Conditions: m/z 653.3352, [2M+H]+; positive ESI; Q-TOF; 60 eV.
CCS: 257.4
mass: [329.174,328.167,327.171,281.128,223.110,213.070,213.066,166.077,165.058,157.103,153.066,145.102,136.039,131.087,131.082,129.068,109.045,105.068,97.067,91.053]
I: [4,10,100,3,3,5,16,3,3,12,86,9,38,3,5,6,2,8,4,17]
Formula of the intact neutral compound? C19H22N2O3
Determine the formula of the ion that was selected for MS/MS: C38H45N4O6+
Annotated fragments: 327.171 C19H23N2O3+, 157.103 C12H13+, 153.066 C7H9N2O2+, 145.102 C11H13+, 136.039 C7H6NO2+, 97.067 C6H9O+, 91.053 C7H7+
List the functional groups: amide, benzene ring, pyridine
Canonical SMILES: Cn1ccc(C(=O)NCC2(c3ccccc3)CCOCC2)cc1=O
